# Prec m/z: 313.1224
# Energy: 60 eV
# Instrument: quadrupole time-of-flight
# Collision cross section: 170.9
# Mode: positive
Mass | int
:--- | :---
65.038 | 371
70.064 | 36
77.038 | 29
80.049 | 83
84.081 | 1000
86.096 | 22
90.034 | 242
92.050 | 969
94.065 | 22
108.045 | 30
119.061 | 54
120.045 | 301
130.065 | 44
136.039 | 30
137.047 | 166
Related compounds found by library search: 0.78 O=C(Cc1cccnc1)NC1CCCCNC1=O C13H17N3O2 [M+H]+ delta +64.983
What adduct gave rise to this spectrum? [M+H]+
Neutral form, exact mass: 312.1144
Formula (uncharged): C14H20N2O4S
Assign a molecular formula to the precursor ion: C14H21N2O4S+
Best-matching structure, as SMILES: CCOC(=O)c1cccc(NS(=O)(=O)N2CCCCC2)c1
